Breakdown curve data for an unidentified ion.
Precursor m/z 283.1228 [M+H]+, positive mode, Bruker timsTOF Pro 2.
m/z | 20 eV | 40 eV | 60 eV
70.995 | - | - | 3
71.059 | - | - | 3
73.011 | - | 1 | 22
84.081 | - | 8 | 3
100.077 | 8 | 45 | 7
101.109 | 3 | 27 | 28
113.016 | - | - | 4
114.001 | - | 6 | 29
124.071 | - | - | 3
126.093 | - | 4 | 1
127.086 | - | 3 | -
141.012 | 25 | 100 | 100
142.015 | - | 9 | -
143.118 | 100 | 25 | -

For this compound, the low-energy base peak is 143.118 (C7H15N2O+) and the high-energy base peak is 141.012 (C5H5N2OS+).
List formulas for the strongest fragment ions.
143.118 C7H15N2O+, 141.012 C5H5N2OS+, 101.109 C5H13N2+, 100.077 C5H10NO+
Which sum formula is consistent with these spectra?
C12H18N4O2S
Connectivity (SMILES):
CC(=O)N1CCCN(C(=O)Nc2nc(C)cs2)CC1
